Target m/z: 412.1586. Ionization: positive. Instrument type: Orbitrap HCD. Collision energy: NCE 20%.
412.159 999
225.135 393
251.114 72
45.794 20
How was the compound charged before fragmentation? [M+H]+. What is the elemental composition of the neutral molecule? C18H20F3N5O3. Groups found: methoxy, urea, benzene ring, piperazine, pyrimidine, trifluoromethyl. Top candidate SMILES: COc1cc(N2CCN(C(=O)Nc3cccc(C(F)(F)F)c3)CC2)nc(OC)n1.
